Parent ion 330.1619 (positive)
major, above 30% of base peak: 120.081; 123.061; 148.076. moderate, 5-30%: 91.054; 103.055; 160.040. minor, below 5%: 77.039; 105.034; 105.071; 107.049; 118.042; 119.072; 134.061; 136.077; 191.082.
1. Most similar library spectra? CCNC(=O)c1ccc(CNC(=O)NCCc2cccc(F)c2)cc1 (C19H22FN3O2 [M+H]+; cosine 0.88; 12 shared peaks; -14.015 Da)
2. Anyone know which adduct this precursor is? [M+H]+
3. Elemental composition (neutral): C18H20FN3O2
4. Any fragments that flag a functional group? 105.034 = benzoyl; 91.054 = benzyl/tropylium; 77.039 = phenyl
5. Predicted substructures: amide, urea, benzene ring, aryl fluoride
6. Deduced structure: c1cc(CNC(=O)NCCc2ccc(F)cc2)ccc1C(=O)NC
7. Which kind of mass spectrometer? Bruker timsTOF Pro 2
8. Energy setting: 40 eV
9. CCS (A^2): 170.1
